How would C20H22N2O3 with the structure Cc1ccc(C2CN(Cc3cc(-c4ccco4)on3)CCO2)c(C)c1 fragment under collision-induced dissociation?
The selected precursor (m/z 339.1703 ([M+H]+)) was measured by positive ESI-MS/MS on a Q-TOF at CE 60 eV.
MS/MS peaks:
High [above 30% of base peak]: 77.0388; 91.0545; 94.0655; 95.0131; 112.0761; 119.0858; 131.0857; 144.0811; 145.0890; 158.0967; 160.1123. Mid [5-30%]: 79.0546; 93.0453; 115.0547; 117.0698; 130.0656.
